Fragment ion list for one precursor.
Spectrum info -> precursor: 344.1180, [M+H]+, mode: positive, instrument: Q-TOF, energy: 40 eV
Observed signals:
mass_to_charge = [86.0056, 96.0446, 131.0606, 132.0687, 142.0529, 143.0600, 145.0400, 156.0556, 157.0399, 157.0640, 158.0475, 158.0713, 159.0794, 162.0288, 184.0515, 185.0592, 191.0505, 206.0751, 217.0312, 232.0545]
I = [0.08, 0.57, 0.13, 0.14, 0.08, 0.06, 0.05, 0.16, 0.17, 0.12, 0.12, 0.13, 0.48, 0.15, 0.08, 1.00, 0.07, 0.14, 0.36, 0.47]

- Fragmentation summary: 232.0545 C11H10N3OS+, 156.0556 C9H6N3+, 96.0446 C5H6NO+
- The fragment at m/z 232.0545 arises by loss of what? C5H8N2O
- What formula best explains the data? C16H17N5O2S
- SMILES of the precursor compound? CSc1cnn(-c2ccccc2)c1NC(=O)NCc1ncoc1C
